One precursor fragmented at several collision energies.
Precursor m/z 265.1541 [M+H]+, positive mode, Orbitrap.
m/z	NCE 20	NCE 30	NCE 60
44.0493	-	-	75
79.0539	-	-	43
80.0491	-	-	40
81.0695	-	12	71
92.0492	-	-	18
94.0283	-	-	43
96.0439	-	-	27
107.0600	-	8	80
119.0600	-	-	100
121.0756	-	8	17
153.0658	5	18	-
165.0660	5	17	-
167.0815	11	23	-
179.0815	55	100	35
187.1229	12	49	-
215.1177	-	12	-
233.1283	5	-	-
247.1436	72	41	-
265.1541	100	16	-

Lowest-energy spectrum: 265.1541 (C14H21N2O3+) on top. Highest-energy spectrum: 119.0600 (C7H7N2+) on top.
Elemental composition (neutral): C14H20N2O3. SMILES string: COC(=O)c1cccc(N(C)CC2CCCC2O)n1. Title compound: methyl 6-{[(2-hydroxycyclopentyl)methyl](methyl)amino}pyridine-2-carboxylate.
